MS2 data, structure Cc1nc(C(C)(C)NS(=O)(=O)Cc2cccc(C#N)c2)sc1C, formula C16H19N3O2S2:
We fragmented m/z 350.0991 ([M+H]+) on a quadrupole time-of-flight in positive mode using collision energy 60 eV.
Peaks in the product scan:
big peaks (30-100%): 87.027 / 154.069. mid-size peaks (5-30%): 85.011 / 114.037 / 126.038 / 156.065. small peaks (0-5%): 116.050.
Ion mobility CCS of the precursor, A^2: 175.5
